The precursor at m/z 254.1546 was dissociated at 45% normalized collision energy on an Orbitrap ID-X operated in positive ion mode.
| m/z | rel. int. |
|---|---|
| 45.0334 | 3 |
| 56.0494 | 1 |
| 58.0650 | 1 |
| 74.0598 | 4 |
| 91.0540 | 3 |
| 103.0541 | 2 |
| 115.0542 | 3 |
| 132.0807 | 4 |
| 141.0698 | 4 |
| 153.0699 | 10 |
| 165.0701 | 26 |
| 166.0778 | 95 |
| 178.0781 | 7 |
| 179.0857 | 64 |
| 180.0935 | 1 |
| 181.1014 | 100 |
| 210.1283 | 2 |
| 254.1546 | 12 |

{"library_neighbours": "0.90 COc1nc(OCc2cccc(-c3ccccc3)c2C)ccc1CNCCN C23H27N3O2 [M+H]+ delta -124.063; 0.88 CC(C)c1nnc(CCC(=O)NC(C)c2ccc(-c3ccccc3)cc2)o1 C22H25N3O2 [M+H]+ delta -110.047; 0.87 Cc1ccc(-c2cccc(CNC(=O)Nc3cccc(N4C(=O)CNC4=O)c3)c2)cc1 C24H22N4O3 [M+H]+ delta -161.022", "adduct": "[M+H]+", "formula": "C17H19NO", "precursor_ion": "C17H20NO+", "class": "Organic nitrogen compounds > Organonitrogen compounds > Amines", "smiles": "CN1CCOC(c2ccccc2)c2ccccc2C1", "name": "Nefopam"}
